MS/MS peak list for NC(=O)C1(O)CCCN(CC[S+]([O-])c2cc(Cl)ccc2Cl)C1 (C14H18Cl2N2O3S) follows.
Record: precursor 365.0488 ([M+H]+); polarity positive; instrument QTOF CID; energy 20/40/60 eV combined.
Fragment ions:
**below 5%** 70.066 98.097 100.076 144.090 157.097
**5-30%** 82.066 110.060 126.079 153.103 365.049
**above 30% of base peak** 126.092 171.113
CCS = 175.9
